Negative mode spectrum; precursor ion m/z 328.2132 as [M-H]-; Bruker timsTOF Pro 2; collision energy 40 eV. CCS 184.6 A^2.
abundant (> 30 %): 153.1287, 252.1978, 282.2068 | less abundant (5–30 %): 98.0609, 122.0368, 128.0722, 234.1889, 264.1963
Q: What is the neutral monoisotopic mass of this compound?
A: 329.2216
Q: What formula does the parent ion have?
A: C18H26N5O-
Q: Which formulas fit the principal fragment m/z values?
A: 98.0609 C5H8NO-
Q: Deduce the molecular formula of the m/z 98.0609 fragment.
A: C5H8NO-
Q: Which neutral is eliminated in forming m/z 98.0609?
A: C13H18N4
Q: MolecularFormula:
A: C18H27N5O
Q: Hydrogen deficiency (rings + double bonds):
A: 8
Q: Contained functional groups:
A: tertiary amine; pyridine; piperidine
Q: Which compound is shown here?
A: 5-methyl-2-({1-[(5-methyl-4-propyl-4H-1,2,4-triazol-3-yl)methyl]piperidin-4-yl}oxy)pyridine
Q: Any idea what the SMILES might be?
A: CCCn1c(C)nnc1CN1CCC(Oc2ccc(C)cn2)CC1
